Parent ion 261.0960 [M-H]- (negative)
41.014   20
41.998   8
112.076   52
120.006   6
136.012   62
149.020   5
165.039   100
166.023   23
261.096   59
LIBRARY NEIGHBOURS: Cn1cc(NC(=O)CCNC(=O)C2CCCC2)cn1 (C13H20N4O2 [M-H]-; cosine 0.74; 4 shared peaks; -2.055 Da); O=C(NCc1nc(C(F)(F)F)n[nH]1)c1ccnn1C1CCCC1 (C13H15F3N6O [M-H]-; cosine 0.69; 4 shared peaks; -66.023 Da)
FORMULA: C10H13F3N4O
PRECURSOR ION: C10H12F3N4O-
FRAGMENTS: 165.039 C4H4F3N4-; 136.012 C3HF3N3-; 112.076 C6H10NO-; 41.998 CNO-
SMILES: n1c(C(F)(F)F)n[nH]c1CNC(=O)C1CCCC1
INSTRUMENT: Orbitrap ID-X
COLLISION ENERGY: NCE 45
